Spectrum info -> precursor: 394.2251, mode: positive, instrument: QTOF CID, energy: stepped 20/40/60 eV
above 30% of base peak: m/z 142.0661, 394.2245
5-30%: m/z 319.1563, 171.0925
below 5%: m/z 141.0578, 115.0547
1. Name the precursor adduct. [M+H]+
2. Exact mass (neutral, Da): 393.2165
3. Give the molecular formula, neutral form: C22H27N5O2
4. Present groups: lactam, methoxy, secondary amine, benzene ring, pyridine, pyrazole
5. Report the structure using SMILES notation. COCCN1C(=O)CC(CNCc2cccc3cccnc23)C1c1cnn(C)c1
